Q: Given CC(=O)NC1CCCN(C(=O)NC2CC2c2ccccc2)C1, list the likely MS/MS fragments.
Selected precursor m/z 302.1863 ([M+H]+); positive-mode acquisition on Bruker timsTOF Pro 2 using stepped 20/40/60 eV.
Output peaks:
mz 302.187 | rel 26 | id C17H24N3O2+
mz 169.098 | rel 1000 | id C8H13N2O2+
mz 143.118 | rel 73 | id C7H15N2O+
mz 128.071 | rel 32
mz 127.087 | rel 216 | id C6H11N2O+
mz 126.092 | rel 53 | id C7H12NO+
mz 117.071 | rel 36 | id C9H9+
mz 84.081 | rel 211 | id C5H10N+
